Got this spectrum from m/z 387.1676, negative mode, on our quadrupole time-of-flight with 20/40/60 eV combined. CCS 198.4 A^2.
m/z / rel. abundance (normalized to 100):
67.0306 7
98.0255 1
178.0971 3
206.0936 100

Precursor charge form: [M+HCOO]-
Mass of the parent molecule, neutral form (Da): 342.1692
Assigned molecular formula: C18H22N4O3
State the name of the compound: 1-(4-methoxyphenyl)-5-oxo-N-[3-(1H-pyrazol-1-yl)propyl]pyrrolidine-3-carboxamide
Enter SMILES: c1(OC)ccc(N2CC(C(=O)NCCCn3cccn3)CC2=O)cc1
